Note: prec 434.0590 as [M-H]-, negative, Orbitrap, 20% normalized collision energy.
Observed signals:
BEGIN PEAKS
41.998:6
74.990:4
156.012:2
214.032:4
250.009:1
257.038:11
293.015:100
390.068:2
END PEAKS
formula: C19H18ClN3O5S
class: Organic acids and derivatives > Carboxylic acids and derivatives > Amino acids, peptides, and analogues
name: cloxacillin
smiles: Cc1onc(-c2ccccc2Cl)c1C(=O)NC1C(=O)N2C1SC(C)(C)C2C(=O)O
